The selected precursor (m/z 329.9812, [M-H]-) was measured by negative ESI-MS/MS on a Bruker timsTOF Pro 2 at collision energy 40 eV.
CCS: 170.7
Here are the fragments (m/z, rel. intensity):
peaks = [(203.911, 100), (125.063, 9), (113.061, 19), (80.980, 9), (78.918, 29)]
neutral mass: 330.9878
fragments: 203.911 C5H3BrNOS-, 113.061 C6H9O2-, 80.980 C4HS-, 78.918 Br-
formula: C12H14BrNO3S
smiles: O=C(O)C(CNC(=O)c1csc(Br)c1)CC1CC1
